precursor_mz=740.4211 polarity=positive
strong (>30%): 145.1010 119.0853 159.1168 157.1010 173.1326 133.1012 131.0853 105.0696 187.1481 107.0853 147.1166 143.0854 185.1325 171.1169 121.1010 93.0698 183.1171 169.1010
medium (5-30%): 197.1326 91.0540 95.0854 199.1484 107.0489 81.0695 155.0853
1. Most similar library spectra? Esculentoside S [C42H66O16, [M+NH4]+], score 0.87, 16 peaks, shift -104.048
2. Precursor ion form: [M+NH4]+
3. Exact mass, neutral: 722.3877
4. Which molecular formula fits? C38H58O13
5. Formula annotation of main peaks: 173.1326 C13H17+; 159.1168 C12H15+; 157.1010 C12H13+; 145.1010 C11H13+; 133.1012 C10H13+; 131.0853 C10H11+; 119.0853 C9H11+; 105.0696 C8H9+
6. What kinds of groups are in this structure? ester, lactone, alcohol, glycoside
7. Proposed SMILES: C12=CCC3C4(C)CC(O)C(OC(C)=O)C(C)(C)C4CCC3(C)C1(C)CC(O)C13CCC(COC4OC(CO)C(O)C(O)C4O)(OC1=O)C(C)(O)C23
8. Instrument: Orbitrap ID-X
9. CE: 60% (normalized)
